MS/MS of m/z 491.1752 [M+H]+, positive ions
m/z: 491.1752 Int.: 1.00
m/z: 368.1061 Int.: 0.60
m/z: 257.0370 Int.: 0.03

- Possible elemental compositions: C26H26N4O4S (+0.9 ppm), C18H22N10O7 (+1.3 ppm), C20H34ClF2O7P (-4.0 ppm), C19H28F5N2O5P (+4.7 ppm); 186 CHNOPSFCl formulas within 5 ppm
- Determine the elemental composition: C26H26N4O4S
- Annotated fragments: 368.1061 C19H18N3O3S+
- Chemical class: Thienopyrimidines
- Putative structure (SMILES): COc1cccc(NC(=O)C2CCCN(c3nc4ccsc4c(=O)n3-c3cccc(OC)c3)C2)c1
- Assigned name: N-(3-METHOXYPHENYL)-1-[3-(3-METHOXYPHENYL)-4-OXO-3H,4H-THIENO[3,2-D]PYRIMIDIN-2-YL]PIPERIDINE-3-CARBOXAMIDE
- Which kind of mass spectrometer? Orbitrap ID-X
- Energy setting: 20% (normalized)
